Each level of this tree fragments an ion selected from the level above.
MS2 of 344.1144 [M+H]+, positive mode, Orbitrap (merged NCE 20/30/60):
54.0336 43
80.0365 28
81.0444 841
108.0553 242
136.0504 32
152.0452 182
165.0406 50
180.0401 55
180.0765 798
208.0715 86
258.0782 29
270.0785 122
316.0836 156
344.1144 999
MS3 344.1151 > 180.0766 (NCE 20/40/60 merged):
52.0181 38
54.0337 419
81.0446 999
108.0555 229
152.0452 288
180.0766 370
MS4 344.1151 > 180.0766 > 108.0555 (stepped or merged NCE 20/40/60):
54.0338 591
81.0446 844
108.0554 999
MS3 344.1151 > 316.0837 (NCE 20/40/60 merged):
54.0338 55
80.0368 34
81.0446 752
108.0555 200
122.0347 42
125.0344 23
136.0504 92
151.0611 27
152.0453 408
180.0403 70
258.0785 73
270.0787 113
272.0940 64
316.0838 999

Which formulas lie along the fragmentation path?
C16H15FN5O3+ -(C8H5FN2O)-> C8H10N3O2+ -(C3H4O2)-> C5H6N3+
C16H15FN5O3+ -(C2H4)-> C14H11FN5O3+
1. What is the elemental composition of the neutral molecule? C16H14FN5O3
2. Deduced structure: CCOC(=O)CNc1ncncc1-c1nc(-c2ccccc2F)no1
